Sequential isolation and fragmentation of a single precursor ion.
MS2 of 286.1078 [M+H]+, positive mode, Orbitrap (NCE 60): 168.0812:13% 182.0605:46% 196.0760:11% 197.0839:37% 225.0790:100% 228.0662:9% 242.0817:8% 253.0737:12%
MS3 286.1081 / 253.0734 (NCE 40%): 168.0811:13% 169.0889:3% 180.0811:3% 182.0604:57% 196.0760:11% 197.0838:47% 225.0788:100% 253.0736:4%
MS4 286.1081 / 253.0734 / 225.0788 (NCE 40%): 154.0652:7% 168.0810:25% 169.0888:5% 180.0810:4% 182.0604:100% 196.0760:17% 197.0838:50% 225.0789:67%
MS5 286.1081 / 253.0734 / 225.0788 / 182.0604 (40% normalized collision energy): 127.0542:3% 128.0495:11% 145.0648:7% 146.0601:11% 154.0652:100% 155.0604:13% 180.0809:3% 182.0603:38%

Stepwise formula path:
C16H16NO4+, minus CH5O gives C15H11NO3+, minus CO gives C14H11NO2+, minus C2H3O gives C12H8NO+
Q: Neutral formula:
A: C16H15NO4
Q: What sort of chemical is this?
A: Benzoquinolines
Q: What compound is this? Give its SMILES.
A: c1(=O)c2ccccc2n(C)c2cc(OC)c(O)c(OC)c12
Q: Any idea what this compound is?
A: 1,3-dimethoxy-2-hydroxy-10-methyl-9(10h)-acridinone
